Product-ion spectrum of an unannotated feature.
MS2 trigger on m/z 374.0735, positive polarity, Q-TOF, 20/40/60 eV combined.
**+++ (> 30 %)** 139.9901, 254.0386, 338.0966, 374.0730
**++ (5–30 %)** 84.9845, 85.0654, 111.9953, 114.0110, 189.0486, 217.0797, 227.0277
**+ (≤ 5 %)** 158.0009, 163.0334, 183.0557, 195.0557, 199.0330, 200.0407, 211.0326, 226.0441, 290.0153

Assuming [M+H]+, subtracting the adduct gives 374.0735 - 1.0073 = 373.0662 Da for the neutral.
Accurate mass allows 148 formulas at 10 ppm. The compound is C18H16ClN3O2S (+2.8 ppm, 12 rings plus double bonds).
With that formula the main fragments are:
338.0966 C18H16N3O2S+, loss of hydrogen chloride (ClH)
254.0386 C13H8N3OS+, loss of C5H9ClO
227.0277 C12H7N2OS+, loss of C6H10ClNO
139.9901 C6H3ClNO+, loss of C12H14N2OS
114.0110 C5H5ClN+, loss of C13H12N2O2S
111.9953 C5H3ClN+, loss of C13H14N2O2S
85.0654 C5H9O+, loss of C13H8ClN3OS
Which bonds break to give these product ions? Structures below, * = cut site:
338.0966 *c1cnccc1C(=O)N(CC1CCCO1)c1nc2ccccc2s1
254.0386 *c1cnccc1C(=O)N(*)c1nc2ccccc2s1
139.9901 *C(=O)c1ccncc1Cl
114.0110 *c1ccncc1Cl
Note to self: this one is O=C(c1ccncc1Cl)N(CC1CCCO1)c1nc2ccccc2s1, C18H16ClN3O2S.
